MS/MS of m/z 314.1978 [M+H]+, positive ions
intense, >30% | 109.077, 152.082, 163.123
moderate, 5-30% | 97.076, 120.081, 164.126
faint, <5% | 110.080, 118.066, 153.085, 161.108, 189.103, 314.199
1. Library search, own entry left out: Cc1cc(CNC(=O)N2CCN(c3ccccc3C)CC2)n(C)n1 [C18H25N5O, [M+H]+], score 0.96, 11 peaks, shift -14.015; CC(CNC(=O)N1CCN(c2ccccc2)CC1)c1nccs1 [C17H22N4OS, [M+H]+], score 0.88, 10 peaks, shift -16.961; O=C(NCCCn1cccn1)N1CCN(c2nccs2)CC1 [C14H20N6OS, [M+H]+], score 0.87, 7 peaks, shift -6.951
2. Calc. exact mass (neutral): 313.1903
3. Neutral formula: C17H23N5O
4. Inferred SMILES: Cc1cc(CNC(=O)N2CCN(c3ccccc3)CC2)n(C)n1
5. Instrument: Bruker timsTOF Pro 2
6. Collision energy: 20/40/60 eV combined
7. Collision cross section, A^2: 182.6
